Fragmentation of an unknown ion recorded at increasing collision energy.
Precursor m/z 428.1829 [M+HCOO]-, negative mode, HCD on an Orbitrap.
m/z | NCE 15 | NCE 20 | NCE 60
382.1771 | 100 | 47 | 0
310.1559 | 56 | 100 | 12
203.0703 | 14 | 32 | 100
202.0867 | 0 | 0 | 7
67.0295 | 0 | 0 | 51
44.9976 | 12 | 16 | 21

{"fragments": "382.1771 C21H24N3O4-; 310.1559 C18H20N3O2-; 67.0295 C3H3N2-", "formula": "C21H25N3O4", "smiles": "CCCc1cc(=O)oc2cc(OC(C)C(=O)NCCCn3ccnc3)ccc12", "name": "N-[3-(1H-imidazol-1-yl)propyl]-2-[(2-oxo-4-propyl-2H-chromen-7-yl)oxy]propanamide"}
